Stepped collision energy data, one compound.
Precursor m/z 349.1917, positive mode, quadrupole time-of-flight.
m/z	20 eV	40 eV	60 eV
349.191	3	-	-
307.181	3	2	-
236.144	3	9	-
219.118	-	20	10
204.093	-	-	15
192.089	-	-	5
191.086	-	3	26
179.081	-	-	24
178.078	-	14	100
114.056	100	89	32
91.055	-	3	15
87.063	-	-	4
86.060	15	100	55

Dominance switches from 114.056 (C5H8NO2+) to 178.078 (C14H10+) across the collision energy range.
{"adduct": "[M+H]+", "formula": "C22H24N2O2", "smiles": "CC(=O)N(C)CC(=O)NCC1CC2c3ccccc3C1c1ccccc12"}
